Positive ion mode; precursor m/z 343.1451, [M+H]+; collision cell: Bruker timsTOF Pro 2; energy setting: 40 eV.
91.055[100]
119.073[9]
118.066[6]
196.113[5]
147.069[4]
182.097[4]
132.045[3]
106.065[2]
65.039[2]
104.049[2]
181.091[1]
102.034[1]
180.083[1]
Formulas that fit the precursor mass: C10H22N4O9 (-2.5 ppm), C22H18N2O2 (+2.9 ppm), C13H24ClFN2O5 (+6.0 ppm), C19H22N2O2S (-6.9 ppm), C11H24ClFN6OS (-7.8 ppm); 66 CHNOPSFCl formulas within 10 ppm. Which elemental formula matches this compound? C22H18N2O2. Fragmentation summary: 119.073 C8H9N+; 118.066 C8H8N+; 91.055 C7H7+. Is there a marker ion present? 91.055 = benzyl/tropylium. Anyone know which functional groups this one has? amide, nitrile, benzene ring. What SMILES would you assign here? N#Cc1ccccc1OCC(=O)Nc1ccccc1Cc1ccccc1.
